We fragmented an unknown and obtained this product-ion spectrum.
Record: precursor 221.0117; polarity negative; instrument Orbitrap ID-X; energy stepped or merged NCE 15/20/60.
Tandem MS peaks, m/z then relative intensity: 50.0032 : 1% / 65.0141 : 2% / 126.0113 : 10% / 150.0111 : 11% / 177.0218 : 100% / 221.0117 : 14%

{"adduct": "[M-H]-", "precursor_ion": "C10H6ClN2O2-", "fragments": "177.0218 C9H6ClN2-", "formula": "C10H7ClN2O2", "rdbe": "8", "groups": "carboxylic acid; benzene ring; pyrazole; aryl chloride", "smiles": "O=C(O)c1cnn(-c2cccc(Cl)c2)c1", "name": "1-(3-chlorophenyl)-1H-pyrazole-4-carboxylic acid"}
